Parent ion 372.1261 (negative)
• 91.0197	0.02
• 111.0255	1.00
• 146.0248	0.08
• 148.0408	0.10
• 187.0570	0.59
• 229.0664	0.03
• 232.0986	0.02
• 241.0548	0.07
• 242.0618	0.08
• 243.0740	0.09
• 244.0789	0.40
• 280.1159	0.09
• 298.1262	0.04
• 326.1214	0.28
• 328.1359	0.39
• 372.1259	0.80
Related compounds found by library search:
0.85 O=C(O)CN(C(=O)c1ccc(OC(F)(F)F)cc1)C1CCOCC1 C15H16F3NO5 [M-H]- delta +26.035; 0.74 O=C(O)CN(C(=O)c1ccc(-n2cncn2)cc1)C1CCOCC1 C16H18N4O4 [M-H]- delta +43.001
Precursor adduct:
[M-H]-
So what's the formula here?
C20H20FNO5
What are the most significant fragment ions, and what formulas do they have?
328.1359 C19H19FNO3-; 326.1214 C19H17FNO3-; 280.1159 C18H15FNO-; 244.0789 C14H11FNO2-; 187.0570 C12H8FO-; 148.0408 C8H6NO2-; 146.0248 C8H4NO2-; 111.0255 C6H4FO-
Calc. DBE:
11
Annotated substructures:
carboxylic acid; amide; benzene ring; aryl fluoride
Any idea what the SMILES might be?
O=C(O)CN(C(=O)c1ccc(Oc2cccc(F)c2)cc1)C1CCOCC1
Instrument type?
Bruker timsTOF Pro 2
CE:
20/40/60 eV combined
Collision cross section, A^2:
196.3
